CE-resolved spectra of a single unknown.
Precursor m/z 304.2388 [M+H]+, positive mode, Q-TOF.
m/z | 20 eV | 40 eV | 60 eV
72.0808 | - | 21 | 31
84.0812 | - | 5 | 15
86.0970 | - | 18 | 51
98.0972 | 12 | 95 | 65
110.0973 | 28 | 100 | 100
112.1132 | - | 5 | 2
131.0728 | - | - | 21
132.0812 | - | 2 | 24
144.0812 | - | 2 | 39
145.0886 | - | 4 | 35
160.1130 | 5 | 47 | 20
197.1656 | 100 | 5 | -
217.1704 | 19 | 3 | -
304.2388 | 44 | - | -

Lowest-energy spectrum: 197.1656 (C11H21N2O+) on top. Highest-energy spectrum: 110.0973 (C7H12N+) on top.
FRAGMENTS	217.1704 C14H21N2+; 197.1656 C11H21N2O+; 160.1130 C11H14N+; 145.0886 C10H11N+; 144.0812 C10H10N+; 132.0812 C9H10N+; 131.0728 C9H9N+; 110.0973 C7H12N+
FORMULA	C18H29N3O
SMILES	O=C(NCCC)C(C)N1CCC(Nc2ccc(C)cc2)CC1
